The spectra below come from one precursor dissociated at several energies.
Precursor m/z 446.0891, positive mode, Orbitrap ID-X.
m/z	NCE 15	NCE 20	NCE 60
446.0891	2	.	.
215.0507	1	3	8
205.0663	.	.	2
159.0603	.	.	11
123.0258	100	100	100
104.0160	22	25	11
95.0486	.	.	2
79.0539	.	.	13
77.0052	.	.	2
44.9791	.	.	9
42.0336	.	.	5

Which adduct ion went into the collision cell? [M+H]+. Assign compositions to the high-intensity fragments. 159.0603 C11H8F+, 123.0258 C7H7S+, 104.0160 C3H6NOS+, 79.0539 C6H7+. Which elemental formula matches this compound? C22H20FNO4S2. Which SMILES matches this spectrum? O=C(c1cccc(Oc2ccc(F)cc2)c1)N1CCC(c2cccs2)S(=O)(=O)CC1.
